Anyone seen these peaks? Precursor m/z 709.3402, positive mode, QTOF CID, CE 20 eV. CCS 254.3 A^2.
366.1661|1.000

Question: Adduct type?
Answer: [2M+Na]+
Question: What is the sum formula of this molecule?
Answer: C16H21N7O2
Question: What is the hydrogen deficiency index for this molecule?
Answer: 10
